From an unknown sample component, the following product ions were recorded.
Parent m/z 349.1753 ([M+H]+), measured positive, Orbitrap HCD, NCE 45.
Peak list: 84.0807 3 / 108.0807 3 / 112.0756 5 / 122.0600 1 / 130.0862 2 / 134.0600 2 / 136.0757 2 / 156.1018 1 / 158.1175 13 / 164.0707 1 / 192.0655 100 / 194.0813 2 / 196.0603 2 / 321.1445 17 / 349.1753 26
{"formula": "C18H24N2O5", "smiles": "CCOC(=O)C1CCCN(C(=O)c2c(OC)cc(=O)n3c2CCC3)C1"}
